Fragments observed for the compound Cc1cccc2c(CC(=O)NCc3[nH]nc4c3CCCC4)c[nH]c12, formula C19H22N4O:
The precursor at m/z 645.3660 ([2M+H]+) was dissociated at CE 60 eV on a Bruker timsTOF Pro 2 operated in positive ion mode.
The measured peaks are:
123.093 (22)
135.092 (999)
144.081 (162)
152.119 (138)
172.075 (68)
278.166 (585)
305.177 (23)
306.159 (22)
323.186 (137)
Collision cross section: 250.2
